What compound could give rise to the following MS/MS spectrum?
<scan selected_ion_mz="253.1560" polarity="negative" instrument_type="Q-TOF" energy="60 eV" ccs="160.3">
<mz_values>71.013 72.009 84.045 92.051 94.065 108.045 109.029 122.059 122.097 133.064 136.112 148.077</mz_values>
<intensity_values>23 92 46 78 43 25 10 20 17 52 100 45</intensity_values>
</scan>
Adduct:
[M-H]-
What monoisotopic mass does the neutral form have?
254.1630
Product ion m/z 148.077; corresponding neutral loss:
C4H11NO2
Chemical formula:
C13H22N2O3
What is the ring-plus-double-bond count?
4
Any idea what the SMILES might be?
CC1CC2(CCCC2)CN1C(=O)CC(N)C(=O)O
